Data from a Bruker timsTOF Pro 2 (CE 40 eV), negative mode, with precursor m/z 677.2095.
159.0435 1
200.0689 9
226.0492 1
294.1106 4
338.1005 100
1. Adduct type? [2M-H]-
2. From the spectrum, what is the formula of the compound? C17H16F3NO3
3. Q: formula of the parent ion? C34H31F6N2O6-
4. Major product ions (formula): 338.1005 C17H15F3NO3-, 294.1106 C16H15F3NO-, 200.0689 C10H9F3N-
5. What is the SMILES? O=C(O)C12CC(C(=O)NC3CC3c3ccc(C(F)(F)F)cc3)(C1)C2
